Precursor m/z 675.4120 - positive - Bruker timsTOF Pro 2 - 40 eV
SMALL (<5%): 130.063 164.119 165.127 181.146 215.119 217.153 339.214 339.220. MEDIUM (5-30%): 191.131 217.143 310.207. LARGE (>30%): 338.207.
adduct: [2M+H]+
neutral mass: 337.2015
formula: C18H23N7
fragments: 191.131 C10H15N4+; 181.146 C9H17N4+; 164.119 C9H14N3+
smiles: CC(C)c1nc2n(n1)CC(NCc1cn(-c3ccccc3)nn1)CC2
